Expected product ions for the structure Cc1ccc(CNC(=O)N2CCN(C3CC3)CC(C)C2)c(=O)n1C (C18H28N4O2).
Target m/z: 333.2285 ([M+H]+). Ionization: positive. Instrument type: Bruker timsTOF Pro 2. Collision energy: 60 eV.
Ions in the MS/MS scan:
79.0541=24 [C6H7+]
84.0806=30 [C5H10N+]
93.0571=32 [C6H7N+]
106.0649=81 [C7H8N+]
107.0729=33 [C7H9N+]
108.0810=268 [C7H10N+]
136.0762=1000 [C8H10NO+]
139.0869=26 [C7H11N2O+]
CCS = 177.7
